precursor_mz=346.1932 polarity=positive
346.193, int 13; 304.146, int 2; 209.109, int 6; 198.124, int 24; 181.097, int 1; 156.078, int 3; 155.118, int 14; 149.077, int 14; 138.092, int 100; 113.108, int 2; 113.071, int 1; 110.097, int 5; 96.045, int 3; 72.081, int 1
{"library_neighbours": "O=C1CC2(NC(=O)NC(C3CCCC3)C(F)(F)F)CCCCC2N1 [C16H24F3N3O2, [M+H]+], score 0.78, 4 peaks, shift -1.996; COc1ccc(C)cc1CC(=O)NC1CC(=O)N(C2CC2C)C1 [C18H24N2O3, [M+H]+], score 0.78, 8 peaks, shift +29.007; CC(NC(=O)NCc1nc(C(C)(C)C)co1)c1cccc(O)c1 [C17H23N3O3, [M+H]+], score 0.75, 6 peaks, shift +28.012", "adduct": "[M+H]+", "candidate_formulas": "C13H30Cl2FN5 (-0.9 ppm), C19H24FN3O2 (+1.9 ppm), C11H23N9O4 (-4.0 ppm), C10H28ClN7O4 (-9.3 ppm), C17H32NO2PS (-9.3 ppm); 41 CHNOPSFCl formulas within 10 ppm", "formula": "C19H24FN3O2", "rdbe": "9", "smiles": "CC1CC1N1CC(NC(=O)NC2(c3cccc(F)c3)CCC2)CC1=O", "instrument": "Bruker timsTOF Pro 2", "collision_energy": "20 eV", "ccs": "181.7"}
